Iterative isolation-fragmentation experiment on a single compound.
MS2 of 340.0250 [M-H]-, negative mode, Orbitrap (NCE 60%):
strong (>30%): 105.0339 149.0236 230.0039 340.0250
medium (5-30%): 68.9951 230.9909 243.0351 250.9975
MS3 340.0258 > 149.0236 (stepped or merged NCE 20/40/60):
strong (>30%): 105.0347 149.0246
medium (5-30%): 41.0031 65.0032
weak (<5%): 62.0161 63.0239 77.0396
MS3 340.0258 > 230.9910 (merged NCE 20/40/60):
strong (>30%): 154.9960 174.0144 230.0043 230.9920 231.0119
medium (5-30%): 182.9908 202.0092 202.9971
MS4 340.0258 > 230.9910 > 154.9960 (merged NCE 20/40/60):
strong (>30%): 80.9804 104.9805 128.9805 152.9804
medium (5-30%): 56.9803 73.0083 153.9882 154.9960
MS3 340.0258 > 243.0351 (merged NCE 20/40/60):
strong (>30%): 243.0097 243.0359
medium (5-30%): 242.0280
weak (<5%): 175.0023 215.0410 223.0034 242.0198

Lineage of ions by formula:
C15H9F3NO3S- -(C2F3O)-> C13H9NO2S-
1. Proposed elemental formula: C15H10F3NO3S
2. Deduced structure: Cc1nc(-c2c(C(F)(F)F)oc3cc(O)cc(C)c3c2=O)cs1
